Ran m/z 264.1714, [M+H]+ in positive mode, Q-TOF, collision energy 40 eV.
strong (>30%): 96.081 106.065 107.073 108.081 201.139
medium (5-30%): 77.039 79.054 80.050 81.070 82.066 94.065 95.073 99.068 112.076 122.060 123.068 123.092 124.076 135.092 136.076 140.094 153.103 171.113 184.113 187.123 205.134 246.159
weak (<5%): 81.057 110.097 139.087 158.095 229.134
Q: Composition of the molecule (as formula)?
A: C14H21N3O2
Q: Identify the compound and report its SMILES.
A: Cc1cccc(CN2CCCC(O)(CC(N)=O)C2)n1
